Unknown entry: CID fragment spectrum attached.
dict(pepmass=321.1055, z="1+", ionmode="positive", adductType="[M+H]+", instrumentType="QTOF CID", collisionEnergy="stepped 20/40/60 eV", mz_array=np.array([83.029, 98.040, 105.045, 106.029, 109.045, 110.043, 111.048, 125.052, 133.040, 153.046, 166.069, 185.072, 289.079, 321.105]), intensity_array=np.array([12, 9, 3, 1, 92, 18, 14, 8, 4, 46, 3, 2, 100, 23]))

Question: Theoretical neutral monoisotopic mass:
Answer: 320.0972
Question: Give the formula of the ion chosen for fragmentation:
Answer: C16H15F2N2O3+
Question: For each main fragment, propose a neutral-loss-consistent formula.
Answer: 289.079 C15H11F2N2O2+, 153.046 C7H6FN2O+, 133.040 C7H5N2O+, 125.052 C6H6FN2+, 111.048 C6H6FN+, 109.045 C7H6F+
Question: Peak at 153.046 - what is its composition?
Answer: C7H6FN2O+
Question: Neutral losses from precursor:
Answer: CH4O (methanol) to 289.079
Question: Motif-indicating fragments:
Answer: 109.045 = fluorobenzyl
Question: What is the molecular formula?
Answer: C16H14F2N2O3
Question: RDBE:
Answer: 10
Question: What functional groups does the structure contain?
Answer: amide, methoxy, carbamate, benzene ring, aryl fluoride
Question: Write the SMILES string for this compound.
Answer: COC(=O)Nc1cc(NC(=O)Cc2ccc(F)cc2)ccc1F
